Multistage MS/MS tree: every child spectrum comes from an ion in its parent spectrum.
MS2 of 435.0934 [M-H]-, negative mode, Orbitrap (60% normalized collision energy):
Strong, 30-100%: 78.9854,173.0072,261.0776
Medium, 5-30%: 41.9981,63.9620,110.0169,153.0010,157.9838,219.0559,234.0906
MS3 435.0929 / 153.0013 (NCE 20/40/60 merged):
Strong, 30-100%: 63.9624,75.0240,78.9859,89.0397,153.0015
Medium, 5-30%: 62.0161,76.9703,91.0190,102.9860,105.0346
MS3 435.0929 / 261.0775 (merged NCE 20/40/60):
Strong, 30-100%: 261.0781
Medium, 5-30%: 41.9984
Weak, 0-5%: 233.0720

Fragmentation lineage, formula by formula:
C22H16FN4O3S-, minus C15H11FN4O gives C7H5O2S-
C22H16FN4O3S-, minus C7H7FO2S gives C15H9N4O-
Assigned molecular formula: C22H17FN4O3S
2D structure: CS(=O)(=O)c1ccc(F)c(C(=O)Nc2ccc(-c3nc(-c4ccccc4)n[nH]3)cc2)c1
